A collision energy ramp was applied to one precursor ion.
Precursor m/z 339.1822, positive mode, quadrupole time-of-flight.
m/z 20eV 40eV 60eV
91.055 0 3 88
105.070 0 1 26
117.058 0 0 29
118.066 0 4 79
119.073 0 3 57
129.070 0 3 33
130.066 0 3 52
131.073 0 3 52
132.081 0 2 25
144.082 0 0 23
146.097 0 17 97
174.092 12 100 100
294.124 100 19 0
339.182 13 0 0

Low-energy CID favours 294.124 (C17H16N3O2+), whereas high-energy CID favours 174.092 (C11H12NO+).
Q: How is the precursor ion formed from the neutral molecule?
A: [M+H]+
Q: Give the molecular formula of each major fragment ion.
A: 294.124 C17H16N3O2+, 174.092 C11H12NO+, 146.097 C10H12N+, 144.082 C10H10N+, 132.081 C9H10N+, 131.073 C9H9N+, 130.066 C9H8N+, 129.070 C10H9+
Q: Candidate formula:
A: C19H22N4O2
Q: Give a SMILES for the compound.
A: c1(C(=O)NCC)ccc(NCc2cccc(N3CCCC3=O)c2)nc1
Q: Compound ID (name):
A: N-ethyl-6-({[3-(2-oxopyrrolidin-1-yl)phenyl]methyl}amino)pyridine-3-carboxamide
